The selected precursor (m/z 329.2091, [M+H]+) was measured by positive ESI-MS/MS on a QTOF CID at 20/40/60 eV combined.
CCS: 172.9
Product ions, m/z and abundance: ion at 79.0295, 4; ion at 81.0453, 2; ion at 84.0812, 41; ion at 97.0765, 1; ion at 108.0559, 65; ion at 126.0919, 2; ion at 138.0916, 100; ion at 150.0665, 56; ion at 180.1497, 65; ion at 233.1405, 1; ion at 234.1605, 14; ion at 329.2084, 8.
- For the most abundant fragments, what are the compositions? 180.1497 C10H18N3+, 138.0916 C8H12NO+, 108.0559 C5H6N3+
- Top-ranked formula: C17H24N6O
- What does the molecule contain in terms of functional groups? amide, aniline nitrogen, pyrrolidine, pyrazole, pyrimidine
- Structure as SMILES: Cc1cc(C)n(CC2CCCN2C(=O)CCNc2ncccn2)n1
